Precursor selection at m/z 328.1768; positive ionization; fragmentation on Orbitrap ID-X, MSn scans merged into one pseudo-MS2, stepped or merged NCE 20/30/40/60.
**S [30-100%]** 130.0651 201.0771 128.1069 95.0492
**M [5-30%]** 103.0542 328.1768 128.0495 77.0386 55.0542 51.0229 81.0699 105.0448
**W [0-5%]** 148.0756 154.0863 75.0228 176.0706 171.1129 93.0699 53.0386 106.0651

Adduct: [M+H]+
Neutral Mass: 327.1695
Formula: C17H21N5O2
Precursor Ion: C17H22N5O2+
Fragments: 201.0771 C10H9N4O+; 128.1069 C7H14NO+; 105.0448 C6H5N2+; 95.0492 C6H7O+; 81.0699 C6H9+; 77.0386 C6H5+; 55.0542 C4H7+; 51.0229 C4H3+
Smiles: O=C(NCc1cn(-c2ccccc2)nn1)N1CCC2(CCOC2)C1
